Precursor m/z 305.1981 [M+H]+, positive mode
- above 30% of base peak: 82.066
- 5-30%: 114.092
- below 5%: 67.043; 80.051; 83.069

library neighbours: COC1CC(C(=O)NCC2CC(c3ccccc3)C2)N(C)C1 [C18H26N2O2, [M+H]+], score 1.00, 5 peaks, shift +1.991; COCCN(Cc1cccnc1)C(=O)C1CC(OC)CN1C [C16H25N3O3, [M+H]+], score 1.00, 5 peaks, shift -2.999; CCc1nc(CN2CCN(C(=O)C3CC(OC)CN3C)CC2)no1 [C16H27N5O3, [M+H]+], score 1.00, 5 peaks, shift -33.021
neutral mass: 304.1899
formula: C16H24N4O2
fragments: 114.092 C6H12NO+, 82.066 C5H8N+, 80.051 C5H6N+
rdbe: 7
smiles: N1(C)CC(OC)CC1C(=O)N1CCN(c2ccccn2)CC1
name: 1-[(2S,4S)-4-methoxy-1-methylpyrrolidine-2-carbonyl]-4-(pyridin-2-yl)piperazine
instrument: Bruker timsTOF Pro 2
collision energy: 60 eV
ccs: 172.9
